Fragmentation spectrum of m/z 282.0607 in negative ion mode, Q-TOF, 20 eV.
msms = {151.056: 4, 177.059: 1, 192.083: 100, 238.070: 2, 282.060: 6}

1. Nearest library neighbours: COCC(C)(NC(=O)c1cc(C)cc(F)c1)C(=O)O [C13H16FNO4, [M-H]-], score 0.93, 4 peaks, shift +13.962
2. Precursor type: [M-H]-
3. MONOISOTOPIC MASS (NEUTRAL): 283.0678
4. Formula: C13H14FNO3S
5. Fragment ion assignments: 192.083 C11H11FNO-
6. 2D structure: S1CCC(NC(=O)c2ccc(C)c(F)c2)(C(=O)O)C1
